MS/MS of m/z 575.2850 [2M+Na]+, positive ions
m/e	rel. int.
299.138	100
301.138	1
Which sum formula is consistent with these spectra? C15H20N2O3
Total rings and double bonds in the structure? 7
Instrument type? Bruker timsTOF Pro 2
Energy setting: 20 eV
CCS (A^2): 233.7
